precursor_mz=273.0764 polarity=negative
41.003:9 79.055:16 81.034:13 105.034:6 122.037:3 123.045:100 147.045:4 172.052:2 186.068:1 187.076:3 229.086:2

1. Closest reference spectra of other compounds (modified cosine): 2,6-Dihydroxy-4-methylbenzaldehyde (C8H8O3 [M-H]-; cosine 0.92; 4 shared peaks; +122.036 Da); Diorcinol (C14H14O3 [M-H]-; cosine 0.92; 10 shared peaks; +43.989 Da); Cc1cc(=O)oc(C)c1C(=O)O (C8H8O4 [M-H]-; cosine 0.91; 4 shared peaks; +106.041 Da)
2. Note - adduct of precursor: [M-H]-
3. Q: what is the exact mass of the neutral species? 274.0841
4. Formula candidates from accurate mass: C10H15ClN4O3 (+1.5 ppm), C15H14O5 (-1.6 ppm), C8H17ClF2N4S (+2.3 ppm), C8H14N6O3S (-4.1 ppm), C6H13F3N6OS (+4.8 ppm); 17 CHNOPSFCl formulas within 5 ppm
5. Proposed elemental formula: C15H14O5
6. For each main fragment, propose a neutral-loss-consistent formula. 187.076 C12H11O2-; 123.045 C7H7O2-; 122.037 C7H6O2-; 105.034 C7H5O-; 81.034 C5H5O-; 79.055 C6H7-
7. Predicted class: Benzene and substituted derivatives / Diphenylethers
8. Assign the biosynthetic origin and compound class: Shikimates and Phenylpropanoids / Phenolic acids (C6-C1) / Simple phenolic acids
9. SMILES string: c1(Oc2cc(C)cc(O)c2)cc(C)c(C(=O)O)c(O)c1
10. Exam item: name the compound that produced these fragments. 10-deoxygerfelin
11. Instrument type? Orbitrap ID-X
12. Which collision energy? NCE 60%
